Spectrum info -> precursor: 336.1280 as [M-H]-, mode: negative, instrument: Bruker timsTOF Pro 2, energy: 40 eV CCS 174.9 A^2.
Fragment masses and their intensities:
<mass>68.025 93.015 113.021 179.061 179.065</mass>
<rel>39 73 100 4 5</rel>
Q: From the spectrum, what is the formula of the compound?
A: C15H17F2N5O2
Q: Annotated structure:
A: O=C(CCCn1cncn1)NCCNC(=O)c1ccc(F)cc1F
Q: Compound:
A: N-{2-[(2,4-difluorophenyl)formamido]ethyl}-4-(1H-1,2,4-triazol-1-yl)butanamide
